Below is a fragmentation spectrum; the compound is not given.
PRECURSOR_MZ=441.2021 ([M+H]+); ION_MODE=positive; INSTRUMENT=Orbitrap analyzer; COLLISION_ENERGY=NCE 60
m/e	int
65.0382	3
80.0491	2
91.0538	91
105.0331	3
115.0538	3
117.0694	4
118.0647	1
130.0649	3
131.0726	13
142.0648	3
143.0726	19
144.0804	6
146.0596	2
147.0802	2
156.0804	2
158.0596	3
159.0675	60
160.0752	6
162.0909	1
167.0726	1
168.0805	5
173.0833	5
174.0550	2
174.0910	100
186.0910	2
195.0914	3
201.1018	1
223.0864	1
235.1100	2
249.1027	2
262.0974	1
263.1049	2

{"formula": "C25H24N6O2", "smiles": "COc1ccc2[nH]cc(CCNC(=O)c3nnn(Cc4ccccc4)c3-n3cccc3)c2c1"}
